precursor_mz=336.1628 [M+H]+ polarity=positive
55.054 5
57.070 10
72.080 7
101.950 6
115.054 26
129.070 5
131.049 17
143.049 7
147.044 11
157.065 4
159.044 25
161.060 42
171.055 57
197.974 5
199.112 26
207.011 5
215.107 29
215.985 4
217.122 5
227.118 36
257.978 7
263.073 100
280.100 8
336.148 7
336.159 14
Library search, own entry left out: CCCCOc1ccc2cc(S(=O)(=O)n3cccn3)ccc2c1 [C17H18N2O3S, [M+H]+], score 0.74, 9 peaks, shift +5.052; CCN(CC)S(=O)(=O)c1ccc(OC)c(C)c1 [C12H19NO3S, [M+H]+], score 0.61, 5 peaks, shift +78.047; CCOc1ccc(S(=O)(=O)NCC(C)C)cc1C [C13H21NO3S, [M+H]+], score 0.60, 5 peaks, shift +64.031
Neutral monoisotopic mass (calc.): 335.1555
Give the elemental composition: C18H25NO3S
Identify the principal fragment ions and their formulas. 263.073 C14H15O3S+, 199.112 C14H15O+, 115.054 C9H7+
Number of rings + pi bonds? 7
SMILES: CCCCOc1ccc2cc(S(=O)(=O)NCC(C)C)ccc2c1
Instrument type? Orbitrap ID-X
Energy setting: stepped or merged NCE 15/20/60
